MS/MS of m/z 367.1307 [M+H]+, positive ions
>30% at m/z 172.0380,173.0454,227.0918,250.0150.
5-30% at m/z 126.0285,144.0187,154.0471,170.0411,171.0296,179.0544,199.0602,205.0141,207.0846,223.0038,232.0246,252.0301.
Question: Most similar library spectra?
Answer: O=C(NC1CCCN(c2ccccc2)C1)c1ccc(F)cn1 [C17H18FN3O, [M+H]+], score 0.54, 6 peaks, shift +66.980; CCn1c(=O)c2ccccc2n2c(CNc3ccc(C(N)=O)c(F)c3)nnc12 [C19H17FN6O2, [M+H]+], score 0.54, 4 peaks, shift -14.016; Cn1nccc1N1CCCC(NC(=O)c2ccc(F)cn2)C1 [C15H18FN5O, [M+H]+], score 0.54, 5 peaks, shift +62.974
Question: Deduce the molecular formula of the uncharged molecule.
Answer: C15H21F3N2O3S
Question: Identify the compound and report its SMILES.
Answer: CS(=O)(=O)c1ccc(N2CCC(NCCO)CC2)c(C(F)(F)F)c1
Question: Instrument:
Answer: Bruker timsTOF Pro 2
Question: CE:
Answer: 60 eV
Question: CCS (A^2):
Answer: 182.6
